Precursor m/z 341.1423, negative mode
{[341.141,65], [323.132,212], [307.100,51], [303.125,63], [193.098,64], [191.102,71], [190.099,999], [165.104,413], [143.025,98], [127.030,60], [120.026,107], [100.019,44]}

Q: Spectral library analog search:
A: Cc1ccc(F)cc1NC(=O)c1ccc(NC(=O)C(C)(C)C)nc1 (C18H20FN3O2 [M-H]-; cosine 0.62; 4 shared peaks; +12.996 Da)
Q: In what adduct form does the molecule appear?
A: [M-H]-
Q: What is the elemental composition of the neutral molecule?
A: C18H19FN4O2
Q: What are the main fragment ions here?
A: 323.132 C18H16FN4O-, 190.099 C10H12N3O-, 165.104 C9H13N2O-
Q: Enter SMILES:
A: Cc1nc(C(C)(C)C)[nH]c(=O)c1C(=O)NCc1ccc(C#N)cc1F
Q: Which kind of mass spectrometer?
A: Bruker timsTOF Pro 2
Q: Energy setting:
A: 40 eV
Q: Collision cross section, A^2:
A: 189.0
